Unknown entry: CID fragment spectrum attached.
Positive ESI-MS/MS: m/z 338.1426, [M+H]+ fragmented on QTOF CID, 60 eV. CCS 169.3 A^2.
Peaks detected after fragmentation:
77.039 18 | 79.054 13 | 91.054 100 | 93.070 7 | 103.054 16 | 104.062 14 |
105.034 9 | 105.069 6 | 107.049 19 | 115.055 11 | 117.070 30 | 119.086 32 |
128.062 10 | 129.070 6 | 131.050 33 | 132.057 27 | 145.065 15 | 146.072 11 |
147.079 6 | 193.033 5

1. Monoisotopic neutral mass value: 337.1348
2. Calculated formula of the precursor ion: C17H24NO4S+
3. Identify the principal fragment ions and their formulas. 131.050 C9H7O+; 119.086 C9H11+; 91.054 C7H7+
4. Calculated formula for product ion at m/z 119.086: C9H11+
5. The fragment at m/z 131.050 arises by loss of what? C8H17NO3S
6. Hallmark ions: 91.054 = benzyl/tropylium; 77.039 = phenyl
7. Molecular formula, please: C17H23NO4S
8. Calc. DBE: 7
9. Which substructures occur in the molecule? sulfonamide, benzene ring, morpholine
10. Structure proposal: CC1(C)Cc2cccc(S(=O)(=O)N3CCOCC34CCC4)c2O1
